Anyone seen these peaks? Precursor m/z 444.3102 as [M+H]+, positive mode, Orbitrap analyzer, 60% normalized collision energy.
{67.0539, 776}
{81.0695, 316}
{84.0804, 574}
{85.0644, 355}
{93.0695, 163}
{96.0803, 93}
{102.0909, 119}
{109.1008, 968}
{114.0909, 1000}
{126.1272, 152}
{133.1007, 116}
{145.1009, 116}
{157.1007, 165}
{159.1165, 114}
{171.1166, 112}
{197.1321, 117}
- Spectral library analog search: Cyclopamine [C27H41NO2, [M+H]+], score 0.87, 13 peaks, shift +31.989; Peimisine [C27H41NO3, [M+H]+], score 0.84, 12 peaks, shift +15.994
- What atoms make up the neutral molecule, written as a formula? C27H41NO4
- Annotate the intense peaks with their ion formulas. 157.1007 C12H13+; 114.0909 C6H12NO+; 109.1008 C8H13+; 93.0695 C7H9+; 85.0644 C5H9O+; 84.0804 C5H10N+; 81.0695 C6H9+; 67.0539 C5H7+
- What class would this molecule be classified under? Steroids and steroid derivatives
- Proposed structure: CC1=C2C(O)C3C(CC(=O)C4CC(O)CCC43C)C2CCC12OC1CC(C)CNC1C2C
- What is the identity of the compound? Yibeissine
- Organisms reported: Fritillaria pallidiflora
